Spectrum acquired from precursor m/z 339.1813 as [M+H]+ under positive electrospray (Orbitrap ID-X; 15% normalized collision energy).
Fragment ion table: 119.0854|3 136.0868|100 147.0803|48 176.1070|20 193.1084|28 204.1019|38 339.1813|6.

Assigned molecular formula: C19H22N4O2
Which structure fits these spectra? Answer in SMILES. CCn1cccc1-c1noc(CNC(=O)CCc2cccc(C)c2)n1
